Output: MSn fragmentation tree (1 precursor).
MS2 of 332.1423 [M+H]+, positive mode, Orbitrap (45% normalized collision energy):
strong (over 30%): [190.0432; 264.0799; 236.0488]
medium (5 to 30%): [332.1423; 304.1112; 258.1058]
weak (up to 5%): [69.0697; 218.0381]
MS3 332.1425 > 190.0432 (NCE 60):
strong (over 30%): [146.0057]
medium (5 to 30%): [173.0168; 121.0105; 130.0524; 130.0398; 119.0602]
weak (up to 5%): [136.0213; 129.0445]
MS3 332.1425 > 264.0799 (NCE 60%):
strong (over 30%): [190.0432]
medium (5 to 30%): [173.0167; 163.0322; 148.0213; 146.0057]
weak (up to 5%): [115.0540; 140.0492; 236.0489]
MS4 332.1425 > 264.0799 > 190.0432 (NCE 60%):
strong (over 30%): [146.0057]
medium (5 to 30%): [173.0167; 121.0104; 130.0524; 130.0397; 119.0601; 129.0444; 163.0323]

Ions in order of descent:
C17H22N3O2S+ -(C8H14O2)-> C9H8N3S+
C17H22N3O2S+ -(C5H8)-> C12H14N3O2S+ -(C3H6O2)-> C9H8N3S+
- Which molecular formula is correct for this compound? C17H21N3O2S
- Name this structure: ethyl 4-(cyclopentylamino)-6,7-dihydro-5H-cyclopenta[4,5]thieno[2,3-d]pyrimidine-5-carboxylate
- Proposed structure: CCOC(=O)C1CCc2sc3ncnc(NC4CCCC4)c3c21
